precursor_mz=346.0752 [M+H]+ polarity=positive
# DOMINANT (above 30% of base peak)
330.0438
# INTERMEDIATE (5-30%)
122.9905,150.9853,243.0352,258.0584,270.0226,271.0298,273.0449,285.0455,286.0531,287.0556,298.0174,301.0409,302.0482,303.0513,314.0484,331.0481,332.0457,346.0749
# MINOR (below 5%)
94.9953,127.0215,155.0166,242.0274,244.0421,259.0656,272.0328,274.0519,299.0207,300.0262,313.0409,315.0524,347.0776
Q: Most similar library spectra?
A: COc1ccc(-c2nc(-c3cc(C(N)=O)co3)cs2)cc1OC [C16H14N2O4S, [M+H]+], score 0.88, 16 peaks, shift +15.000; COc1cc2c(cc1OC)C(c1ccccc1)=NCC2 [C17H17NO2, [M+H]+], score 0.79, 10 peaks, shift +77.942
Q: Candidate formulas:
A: C10H21ClN3O4PS (+0.1 ppm), C17H15NO5S (+2.4 ppm), C9H16F5NO5S (+2.9 ppm); 94 CHNOPSFCl formulas within 10 ppm
Q: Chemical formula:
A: C17H15NO5S
Q: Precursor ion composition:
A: C17H16NO5S+
Q: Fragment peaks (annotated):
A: 330.0438 C16H12NO5S+, 314.0484 C16H12NO4S+, 302.0482 C15H12NO4S+, 301.0409 C15H11NO4S+, 298.0174 C15H8NO4S+, 286.0531 C15H12NO3S+, 285.0455 C15H11NO3S+, 270.0226 C14H8NO3S+
Q: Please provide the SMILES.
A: COC(=O)c1coc(-c2csc(-c3ccc(OC)c(OC)c3)n2)c1
Q: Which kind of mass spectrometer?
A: Bruker timsTOF Pro 2
Q: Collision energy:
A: 40 eV
Q: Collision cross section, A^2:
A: 183.6
